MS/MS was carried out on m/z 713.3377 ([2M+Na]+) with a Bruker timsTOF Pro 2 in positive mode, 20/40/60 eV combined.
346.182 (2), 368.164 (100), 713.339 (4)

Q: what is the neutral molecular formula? C20H24FNO3.
